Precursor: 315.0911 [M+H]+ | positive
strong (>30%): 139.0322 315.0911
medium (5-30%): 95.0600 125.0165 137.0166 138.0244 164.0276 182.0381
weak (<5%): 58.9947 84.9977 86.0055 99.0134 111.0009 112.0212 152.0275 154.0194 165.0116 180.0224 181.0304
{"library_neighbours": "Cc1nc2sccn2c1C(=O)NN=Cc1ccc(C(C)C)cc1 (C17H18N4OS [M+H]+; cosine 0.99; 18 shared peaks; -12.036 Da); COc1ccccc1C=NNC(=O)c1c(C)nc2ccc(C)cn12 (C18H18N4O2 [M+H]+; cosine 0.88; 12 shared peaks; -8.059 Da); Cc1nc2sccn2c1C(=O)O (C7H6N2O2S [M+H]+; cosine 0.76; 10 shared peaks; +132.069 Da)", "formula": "C15H14N4O2S", "smiles": "COc1cccc(C=NNC(=O)c2c(C)nc3sccn23)c1", "instrument": "Orbitrap ID-X", "collision_energy": "merged NCE 15/20/30/60"}
